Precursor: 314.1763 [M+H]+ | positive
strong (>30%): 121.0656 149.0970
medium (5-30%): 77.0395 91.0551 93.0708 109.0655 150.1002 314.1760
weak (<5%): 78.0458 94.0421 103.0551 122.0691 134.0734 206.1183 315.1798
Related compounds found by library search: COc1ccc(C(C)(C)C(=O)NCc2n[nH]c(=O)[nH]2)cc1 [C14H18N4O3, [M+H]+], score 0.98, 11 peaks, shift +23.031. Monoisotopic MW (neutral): 313.1678. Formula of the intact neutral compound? C19H23NO3. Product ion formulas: 149.0970 C10H13O+; 121.0656 C8H9O+; 109.0655 C7H9O+; 91.0551 C7H7+; 77.0395 C6H5+. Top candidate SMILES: COc1ccc(C(C)(C)C(=O)N2CCCc3occc3C2)cc1. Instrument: Bruker timsTOF Pro 2. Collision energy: stepped 20/40/60 eV.
